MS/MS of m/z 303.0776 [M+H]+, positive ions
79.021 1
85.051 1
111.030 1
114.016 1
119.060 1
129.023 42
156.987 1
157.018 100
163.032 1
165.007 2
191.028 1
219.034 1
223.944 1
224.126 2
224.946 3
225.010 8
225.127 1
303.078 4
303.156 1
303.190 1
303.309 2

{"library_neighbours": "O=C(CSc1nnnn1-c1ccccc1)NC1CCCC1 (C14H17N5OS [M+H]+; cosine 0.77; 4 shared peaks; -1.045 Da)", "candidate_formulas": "C15H17ClF2S (-1.4 ppm), C11H10N8OS (+1.6 ppm), C10H20ClFN2OS2 (+4.5 ppm), C16H12F2N2S (+4.6 ppm); 30 CHNOPSFCl formulas within 5 ppm", "formula": "C11H10N8OS", "fragments": "157.018 C4H5N4OS+, 129.023 C3H5N4S+", "smiles": "O=C(CSc1nnnn1-c1ccccc1)Nc1ncn[nH]1", "instrument": "Orbitrap ID-X", "collision_energy": "NCE 15%"}
